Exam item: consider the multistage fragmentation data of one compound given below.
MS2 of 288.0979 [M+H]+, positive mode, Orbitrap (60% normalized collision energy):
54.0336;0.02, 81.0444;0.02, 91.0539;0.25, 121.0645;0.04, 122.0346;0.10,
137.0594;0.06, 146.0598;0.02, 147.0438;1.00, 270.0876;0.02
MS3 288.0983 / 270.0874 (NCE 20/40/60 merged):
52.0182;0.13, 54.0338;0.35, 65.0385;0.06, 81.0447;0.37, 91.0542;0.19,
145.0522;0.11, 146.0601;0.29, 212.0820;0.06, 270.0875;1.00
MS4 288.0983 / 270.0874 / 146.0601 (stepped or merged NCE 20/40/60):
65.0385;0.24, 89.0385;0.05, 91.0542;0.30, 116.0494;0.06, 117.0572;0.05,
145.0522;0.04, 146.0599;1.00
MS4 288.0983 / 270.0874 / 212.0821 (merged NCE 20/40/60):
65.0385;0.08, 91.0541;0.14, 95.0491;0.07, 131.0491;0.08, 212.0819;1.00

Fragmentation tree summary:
C14H14N3O4+, minus H2O gives C14H12N3O3+, minus C5H4N2O2 gives C9H8NO+
C14H14N3O4+, minus H2O gives C14H12N3O3+, minus C2H2O2 gives C12H10N3O+
Question: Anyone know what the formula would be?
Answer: C14H13N3O4
Question: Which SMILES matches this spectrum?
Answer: O=C(O)Cn1ccc(NC(=O)c2ccc3c(c2)CCO3)n1
